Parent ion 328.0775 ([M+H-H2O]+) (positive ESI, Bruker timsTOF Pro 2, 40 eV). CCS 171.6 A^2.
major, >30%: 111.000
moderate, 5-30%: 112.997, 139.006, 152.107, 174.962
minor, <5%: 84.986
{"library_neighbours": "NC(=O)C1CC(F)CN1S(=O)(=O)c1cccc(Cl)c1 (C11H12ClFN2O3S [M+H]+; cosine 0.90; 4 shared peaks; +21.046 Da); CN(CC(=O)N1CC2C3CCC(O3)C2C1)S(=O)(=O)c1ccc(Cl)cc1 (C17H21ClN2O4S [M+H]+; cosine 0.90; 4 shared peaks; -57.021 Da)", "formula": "C15H20ClNO4S", "smiles": "O=C(O)CCCC1CCCCN1S(=O)(=O)c1ccc(Cl)cc1"}
